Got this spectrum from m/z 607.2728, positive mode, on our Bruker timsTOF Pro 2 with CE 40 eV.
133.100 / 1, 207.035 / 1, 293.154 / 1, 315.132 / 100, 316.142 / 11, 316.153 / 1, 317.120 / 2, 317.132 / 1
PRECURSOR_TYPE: [2M+Na]+
What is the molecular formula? C15H20N2O4
Fragment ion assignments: 315.132 C15H20N2NaO4+
Can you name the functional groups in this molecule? carboxylic acid, methoxy, urea, benzene ring, pyrrolidine
Proposed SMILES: C1(COC)CCN(C(=O)NCc2ccc(C(=O)O)cc2)C1
